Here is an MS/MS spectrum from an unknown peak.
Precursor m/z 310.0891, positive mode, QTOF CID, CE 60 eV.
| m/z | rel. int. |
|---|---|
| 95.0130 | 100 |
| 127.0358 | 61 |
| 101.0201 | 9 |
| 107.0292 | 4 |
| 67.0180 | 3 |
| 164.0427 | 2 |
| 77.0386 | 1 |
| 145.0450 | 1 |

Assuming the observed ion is [M+H]+, M is 310.0891 - 1.0073 = 309.0818 Da.
Taking C15H13F2NO4 from the 54 candidates at 10 ppm (+1.8 ppm error, RDBE 9).
Consistent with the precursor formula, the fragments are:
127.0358 C7H5F2+, loss of C8H9NO4
107.0292 C7H4F+, loss of C8H10FNO4
95.0130 C5H3O2+, loss of C10H11F2NO2
67.0180 C4H3O+, loss of C11H11F2NO3
Assign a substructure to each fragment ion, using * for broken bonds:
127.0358 *Cc1cccc(F)c1F
95.0130 *C(=O)c1ccoc1
67.0180 *c1ccoc1
The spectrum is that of 3-{N-[(2,3-difluorophenyl)methyl]-1-(furan-3-yl)formamido}propanoic acid, C15H13F2NO4, SMILES O=C(O)CCN(Cc1cccc(F)c1F)C(=O)c1ccoc1.
